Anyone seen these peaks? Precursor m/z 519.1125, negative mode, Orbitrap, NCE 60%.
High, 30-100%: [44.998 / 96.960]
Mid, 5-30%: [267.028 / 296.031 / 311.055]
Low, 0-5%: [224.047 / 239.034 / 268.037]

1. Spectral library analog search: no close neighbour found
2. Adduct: [M+HCOO]-
3. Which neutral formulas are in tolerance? C13H24Cl2N8O7 (-0.4 ppm), C17H26ClF2N2O7P (+1.8 ppm), C11H19F5N6O9 (+2.0 ppm), C21H24F2O8S (-3.6 ppm), C23H22O11 (-4.0 ppm); 215 CHNOPSFCl formulas within 5 ppm
4. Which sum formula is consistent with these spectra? C23H22O11
5. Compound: 5-Methoxy-4'-(beta-D-glucopyranosyloxy)-6,7-(methylenedioxy)isoflavone
6. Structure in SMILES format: COc1c2c(cc3occ(-c4ccc(OC5OC(CO)C(O)C(O)C5O)cc4)c(=O)c13)OCO2
